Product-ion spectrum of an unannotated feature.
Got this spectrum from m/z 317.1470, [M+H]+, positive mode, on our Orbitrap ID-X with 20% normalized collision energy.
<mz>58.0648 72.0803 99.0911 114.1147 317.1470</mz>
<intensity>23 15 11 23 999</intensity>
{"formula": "C15H19F3N2O2", "smiles": "CCN1CCN(Cc2ccc(C(=O)O)cc2C(F)(F)F)CC1"}
